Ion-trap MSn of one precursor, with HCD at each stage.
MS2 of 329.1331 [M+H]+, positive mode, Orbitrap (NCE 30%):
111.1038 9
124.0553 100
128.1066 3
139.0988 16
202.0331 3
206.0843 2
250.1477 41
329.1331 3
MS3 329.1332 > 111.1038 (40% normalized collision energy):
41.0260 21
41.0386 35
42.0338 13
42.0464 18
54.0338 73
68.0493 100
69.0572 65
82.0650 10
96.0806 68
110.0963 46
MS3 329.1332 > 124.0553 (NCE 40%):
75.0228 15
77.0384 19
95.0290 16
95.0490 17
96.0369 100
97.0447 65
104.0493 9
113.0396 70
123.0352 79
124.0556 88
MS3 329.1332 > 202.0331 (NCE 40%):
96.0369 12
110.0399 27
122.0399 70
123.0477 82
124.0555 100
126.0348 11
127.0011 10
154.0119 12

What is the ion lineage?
C15H22FN2O3S+ -(C8H9FNO3S)-> C7H13N+
C15H22FN2O3S+ -(C8H15NO3S)-> C7H7FN+
C15H22FN2O3S+ -(C7H13NO)-> C8H9FNO2S+
Formula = C15H21FN2O3S
Smiles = CC1CCN(C(=O)CN(c2cccc(F)c2)S(C)(=O)=O)CC1
